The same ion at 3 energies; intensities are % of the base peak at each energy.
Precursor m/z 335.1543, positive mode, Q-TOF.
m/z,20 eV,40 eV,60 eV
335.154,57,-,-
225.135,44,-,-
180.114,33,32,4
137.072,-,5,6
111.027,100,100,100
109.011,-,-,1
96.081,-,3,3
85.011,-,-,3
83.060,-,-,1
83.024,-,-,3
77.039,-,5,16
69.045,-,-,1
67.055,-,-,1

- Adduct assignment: [M+H]+
- Annotate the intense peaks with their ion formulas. 225.135 C10H17N4O2+, 180.114 C9H14N3O+, 111.027 C6H7S+, 77.039 C6H5+
- Chemical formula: C16H22N4O2S
- Structure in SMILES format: Cc1noc(C2CCN(CC(=O)NC(C)c3cccs3)CC2)n1
- Compound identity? 2-[4-(3-methyl-1,2,4-oxadiazol-5-yl)piperidin-1-yl]-N-[1-(thiophen-2-yl)ethyl]acetamide
